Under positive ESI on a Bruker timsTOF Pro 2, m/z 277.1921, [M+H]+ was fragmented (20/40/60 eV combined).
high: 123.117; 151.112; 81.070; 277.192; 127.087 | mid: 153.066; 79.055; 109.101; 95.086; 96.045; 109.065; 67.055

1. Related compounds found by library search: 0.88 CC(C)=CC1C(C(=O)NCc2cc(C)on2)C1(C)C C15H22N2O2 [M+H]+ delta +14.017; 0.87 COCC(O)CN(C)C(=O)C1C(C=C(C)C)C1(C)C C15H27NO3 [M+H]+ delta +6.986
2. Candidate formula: C16H24N2O2
3. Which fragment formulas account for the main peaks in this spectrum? 153.066 C7H9N2O2+, 151.112 C10H15O+, 127.087 C6H11N2O+, 123.117 C9H15+, 81.070 C6H9+
4. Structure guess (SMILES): CC(C)=CC1C(C(=O)N(C)Cc2cc(C)on2)C1(C)C
